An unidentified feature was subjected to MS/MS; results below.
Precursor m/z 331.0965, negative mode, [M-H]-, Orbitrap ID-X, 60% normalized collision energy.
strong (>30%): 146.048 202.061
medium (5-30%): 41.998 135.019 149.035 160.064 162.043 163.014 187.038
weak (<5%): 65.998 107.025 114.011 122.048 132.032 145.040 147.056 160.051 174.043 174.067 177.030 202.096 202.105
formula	C16H17ClN4O2
smiles	CN(Cc1cc(Cl)cn1C)C(=O)c1ccc2[nH]c(=O)n(C)c2c1
name	N-[(4-chloro-1-methyl-1H-pyrrol-2-yl)methyl]-N,3-dimethyl-2-oxo-2,3-dihydro-1H-1,3-benzodiazole-5-carboxamide
